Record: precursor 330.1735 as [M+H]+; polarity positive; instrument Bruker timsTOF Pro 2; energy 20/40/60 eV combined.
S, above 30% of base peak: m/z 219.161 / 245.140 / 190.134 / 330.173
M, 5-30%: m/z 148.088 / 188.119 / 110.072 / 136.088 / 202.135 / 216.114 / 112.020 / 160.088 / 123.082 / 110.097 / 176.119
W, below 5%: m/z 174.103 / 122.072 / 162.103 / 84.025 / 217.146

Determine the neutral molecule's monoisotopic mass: 329.1652
From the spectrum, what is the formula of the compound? C17H20FN5O
Substructure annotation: amide; pyrrolidine; aryl fluoride
Q: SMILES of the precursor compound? O=C(c1cc(F)c[nH]1)N1CC(c2nc(C3CC3)n[nH]2)C(C2CC2)C1
Chemical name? 3-cyclopropyl-5-[(3R,4R)-4-cyclopropyl-1-(4-fluoro-1H-pyrrole-2-carbonyl)pyrrolidin-3-yl]-1H-1,2,4-triazole
